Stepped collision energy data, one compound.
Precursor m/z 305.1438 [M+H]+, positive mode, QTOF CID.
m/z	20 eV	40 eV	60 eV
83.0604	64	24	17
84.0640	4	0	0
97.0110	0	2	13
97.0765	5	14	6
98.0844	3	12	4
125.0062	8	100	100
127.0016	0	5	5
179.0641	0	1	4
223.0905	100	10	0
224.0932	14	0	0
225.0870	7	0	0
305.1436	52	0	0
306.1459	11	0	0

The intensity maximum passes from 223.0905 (C11H15N2OS+) at low energy to 125.0062 (C6H5OS+) at high energy.
Q: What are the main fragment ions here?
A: 223.0905 C11H15N2OS+; 125.0062 C6H5OS+; 98.0844 C5H10N2+; 97.0765 C5H9N2+; 97.0110 C5H5S+; 83.0604 C4H7N2+
Q: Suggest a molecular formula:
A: C15H20N4OS
Q: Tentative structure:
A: Cc1ccsc1C(=O)N1CCN(C)C(c2nccn2C)C1
Q: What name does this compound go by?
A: 1-methyl-2-(1-methyl-1H-imidazol-2-yl)-4-(3-methylthiophene-2-carbonyl)piperazine
